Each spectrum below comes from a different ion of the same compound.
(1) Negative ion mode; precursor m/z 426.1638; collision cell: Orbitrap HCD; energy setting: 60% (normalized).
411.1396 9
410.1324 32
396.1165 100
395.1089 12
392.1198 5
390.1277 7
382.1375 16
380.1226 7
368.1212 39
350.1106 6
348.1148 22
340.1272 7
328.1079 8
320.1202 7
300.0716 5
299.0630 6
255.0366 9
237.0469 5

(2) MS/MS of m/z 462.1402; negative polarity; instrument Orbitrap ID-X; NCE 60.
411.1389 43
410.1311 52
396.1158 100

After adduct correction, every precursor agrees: 427.1711 from 426.1638 as [M-H]-, 427.1708 from 462.1402 as [M+Cl]-.
1. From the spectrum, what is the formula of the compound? C23H23F2N3O3
2. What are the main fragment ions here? from the [M-H]- precursor, 410.1324 C22H18F2N3O3-, 396.1165 C21H16F2N3O3-, 395.1089 C21H15F2N3O3-, 382.1375 C21H18F2N3O2-, 368.1212 C20H16F2N3O2-
3. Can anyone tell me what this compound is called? N-(3,4-DIFLUOROPHENYL)-6,7-DIMETHOXY-2-(PIPERIDINE-1-CARBONYL)QUINOLIN-4-AMINE
4. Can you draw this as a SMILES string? COc1cc2nc(C(=O)N3CCCCC3)cc(Nc3ccc(F)c(F)c3)c2cc1OC
